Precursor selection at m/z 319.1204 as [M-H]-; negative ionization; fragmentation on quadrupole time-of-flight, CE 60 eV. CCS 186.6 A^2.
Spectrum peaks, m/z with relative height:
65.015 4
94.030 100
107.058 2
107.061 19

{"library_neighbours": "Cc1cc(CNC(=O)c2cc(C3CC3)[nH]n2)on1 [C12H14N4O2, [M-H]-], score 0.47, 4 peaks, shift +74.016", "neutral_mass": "320.1273", "formula": "C18H16N4O2", "fragments": "107.061 C6H7N2-, 94.030 C5H4NO-, 65.015 C3HN2-", "smiles": "O=C(Nc1cccc(Oc2ccncc2)c1)c1cc(C2CC2)[nH]n1"}
